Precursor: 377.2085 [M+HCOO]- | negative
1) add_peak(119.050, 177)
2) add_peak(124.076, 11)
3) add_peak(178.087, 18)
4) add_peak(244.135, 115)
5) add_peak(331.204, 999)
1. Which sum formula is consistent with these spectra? C19H28N2O3
2. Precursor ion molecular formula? C20H29N2O5-
3. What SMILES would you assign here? CC(NC(=O)CC1(N2CCOCC2)CCCC1)c1cccc(O)c1
4. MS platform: Bruker timsTOF Pro 2
5. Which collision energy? stepped 20/40/60 eV
6. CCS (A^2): 190.0
